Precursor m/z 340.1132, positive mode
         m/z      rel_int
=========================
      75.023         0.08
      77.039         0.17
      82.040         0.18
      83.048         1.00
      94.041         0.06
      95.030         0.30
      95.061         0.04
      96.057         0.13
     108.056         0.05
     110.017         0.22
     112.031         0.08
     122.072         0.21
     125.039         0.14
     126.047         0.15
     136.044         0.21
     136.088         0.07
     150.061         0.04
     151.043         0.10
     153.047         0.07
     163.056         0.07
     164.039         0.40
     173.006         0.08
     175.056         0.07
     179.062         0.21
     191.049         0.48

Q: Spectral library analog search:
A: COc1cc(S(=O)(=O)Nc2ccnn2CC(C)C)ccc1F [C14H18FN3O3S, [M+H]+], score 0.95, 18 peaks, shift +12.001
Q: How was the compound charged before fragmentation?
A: [M+H]+
Q: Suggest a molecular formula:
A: C15H18FN3O3S
Q: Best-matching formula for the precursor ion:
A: C15H19FN3O3S+
Q: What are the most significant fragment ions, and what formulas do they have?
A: 122.072 C6H8N3+; 95.030 C6H4F+; 82.040 C3H4N3+
Q: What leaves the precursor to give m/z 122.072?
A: C9H11FO3S
Q: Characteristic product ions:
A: 77.039 = phenyl
Q: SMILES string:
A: C1CC1C(C)n1nccc1NS(=O)(=O)c1ccc(F)c(OC)c1
Q: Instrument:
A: Bruker timsTOF Pro 2
Q: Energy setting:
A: 60 eV
Q: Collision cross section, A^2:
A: 177.2
